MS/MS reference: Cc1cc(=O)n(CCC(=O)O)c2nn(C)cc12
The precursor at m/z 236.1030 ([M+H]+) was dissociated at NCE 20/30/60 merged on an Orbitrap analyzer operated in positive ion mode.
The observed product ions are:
x = [55.0177, 95.0601, 105.0445, 119.0602, 146.0712, 164.0818, 218.0924, 236.1028];
i = [6, 2, 2, 3, 3, 100, 36, 9];
label = ["C3H3O+", "", "", "", "C8H8N3+", "C8H10N3O+", "C11H12N3O2+", "C11H14N3O3+"]
